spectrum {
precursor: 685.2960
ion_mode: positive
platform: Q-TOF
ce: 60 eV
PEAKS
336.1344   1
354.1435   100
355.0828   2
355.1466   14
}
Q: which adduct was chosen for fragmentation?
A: [2M+Na]+
Q: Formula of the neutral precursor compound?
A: C17H21N3O4
Q: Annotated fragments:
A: 354.1435 C17H21N3NaO4+
